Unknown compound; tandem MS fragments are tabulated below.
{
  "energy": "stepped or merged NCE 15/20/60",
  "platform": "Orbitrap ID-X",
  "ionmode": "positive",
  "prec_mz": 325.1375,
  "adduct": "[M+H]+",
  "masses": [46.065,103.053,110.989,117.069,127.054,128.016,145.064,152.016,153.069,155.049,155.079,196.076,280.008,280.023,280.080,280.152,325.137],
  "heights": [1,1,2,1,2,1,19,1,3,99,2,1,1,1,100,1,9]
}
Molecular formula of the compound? C19H20N2OS. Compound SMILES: C(=O)(NCC(c1cccs1)N(C)C)c1cccc2ccccc12.
